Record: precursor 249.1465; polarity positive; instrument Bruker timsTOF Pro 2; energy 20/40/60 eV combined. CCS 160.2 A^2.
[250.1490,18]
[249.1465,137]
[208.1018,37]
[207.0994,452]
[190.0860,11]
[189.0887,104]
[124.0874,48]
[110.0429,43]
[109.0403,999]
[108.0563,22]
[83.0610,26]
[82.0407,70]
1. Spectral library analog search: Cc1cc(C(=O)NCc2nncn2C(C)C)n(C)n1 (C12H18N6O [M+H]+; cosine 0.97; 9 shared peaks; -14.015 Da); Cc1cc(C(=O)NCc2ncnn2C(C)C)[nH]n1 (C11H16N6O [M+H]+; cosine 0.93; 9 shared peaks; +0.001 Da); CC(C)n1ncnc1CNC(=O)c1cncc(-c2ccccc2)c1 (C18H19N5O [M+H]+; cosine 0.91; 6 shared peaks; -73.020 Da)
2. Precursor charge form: [M+H]+
3. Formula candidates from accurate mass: C13H19F3O (+1.7 ppm), C11H16N6O (+2.7 ppm), C11H24N2S2 (+4.6 ppm), C10H21ClN4O (-4.7 ppm), C16H18F2 (+6.3 ppm); 11 CHNOPSFCl formulas within 10 ppm
4. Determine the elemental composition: C11H16N6O
5. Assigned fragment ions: 207.0994 C8H11N6O+; 189.0887 C8H9N6+; 109.0403 C5H5N2O+
6. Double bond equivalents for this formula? 7
7. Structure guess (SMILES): CC(C)n1ncnc1CNC(=O)c1ccnn1C
8. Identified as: 1-methyl-N-{[1-(propan-2-yl)-1H-1,2,4-triazol-5-yl]methyl}-1H-pyrazole-5-carboxamide
